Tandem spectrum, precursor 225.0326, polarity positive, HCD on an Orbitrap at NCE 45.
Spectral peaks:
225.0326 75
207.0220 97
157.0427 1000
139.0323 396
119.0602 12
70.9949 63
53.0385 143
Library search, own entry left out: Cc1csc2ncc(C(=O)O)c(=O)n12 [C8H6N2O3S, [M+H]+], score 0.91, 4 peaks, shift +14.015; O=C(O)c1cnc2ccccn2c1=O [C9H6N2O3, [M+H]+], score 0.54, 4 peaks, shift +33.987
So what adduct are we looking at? [M+H]+
Based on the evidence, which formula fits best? C9H8N2O3S
2D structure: Cc1sc2ncc(C(=O)O)c(=O)n2c1C
